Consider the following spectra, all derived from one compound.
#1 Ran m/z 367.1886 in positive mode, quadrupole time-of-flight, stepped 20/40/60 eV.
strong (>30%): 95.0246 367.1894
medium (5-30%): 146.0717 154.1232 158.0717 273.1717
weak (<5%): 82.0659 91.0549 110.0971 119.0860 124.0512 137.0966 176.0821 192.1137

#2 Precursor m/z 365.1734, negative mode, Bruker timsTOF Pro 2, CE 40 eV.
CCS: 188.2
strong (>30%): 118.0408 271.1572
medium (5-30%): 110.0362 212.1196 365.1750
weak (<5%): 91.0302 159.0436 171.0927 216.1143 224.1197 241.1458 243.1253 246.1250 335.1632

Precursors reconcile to 366.1813 from 367.1886 as [M+H]+; 366.1807 from 365.1734 as [M-H]-.
FORMULA	C19H22N6O2
FRAGMENTS	from the [M+H]+ precursor, 273.1717 C15H21N4O+, 158.0717 C9H8N3+, 154.1232 C9H16NO+, 146.0717 C8H8N3+, 95.0246 C4H3N2O+
SMILES	N#Cc1ccc(NC2CCOC2C2CCN(C(=O)c3cc[nH]n3)CC2)nc1
